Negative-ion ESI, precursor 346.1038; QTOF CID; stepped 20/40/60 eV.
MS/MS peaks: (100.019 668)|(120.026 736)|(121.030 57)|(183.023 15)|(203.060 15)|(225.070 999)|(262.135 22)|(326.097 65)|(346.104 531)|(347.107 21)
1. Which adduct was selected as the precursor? [M-H]-
2. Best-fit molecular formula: C17H18FN3O2S
3. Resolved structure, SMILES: S(=O)(=O)(NC(C)C)c1ccc(NCc2cc(C#N)ccc2F)cc1
4. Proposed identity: 4-{[(5-cyano-2-fluorophenyl)methyl]amino}-N-(propan-2-yl)benzene-1-sulfonamide
